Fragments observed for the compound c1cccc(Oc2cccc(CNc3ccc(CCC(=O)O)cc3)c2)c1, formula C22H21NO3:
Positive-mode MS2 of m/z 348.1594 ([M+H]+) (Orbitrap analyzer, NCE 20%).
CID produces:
strong (>30%): 183.0809 [C13H11O+]
medium (5-30%): 288.1399 [C20H18NO+] 178.0868 [C10H12NO2+]
weak (<5%): 164.0710 [C9H10NO2+]
